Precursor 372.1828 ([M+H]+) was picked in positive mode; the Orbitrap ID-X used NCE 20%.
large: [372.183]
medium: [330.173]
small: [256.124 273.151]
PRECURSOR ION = C19H23FN5O2+
FRAGMENTS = 330.173 C17H21FN5O+; 273.151 C15H18FN4+; 256.124 C15H15FN3+
FORMULA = C19H22FN5O2
GROUPS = amide; benzene ring; piperidine; aryl fluoride
SMILES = CC(=O)NCC(=O)NC1CCN(c2ccc(-c3cccc(F)c3)nn2)CC1
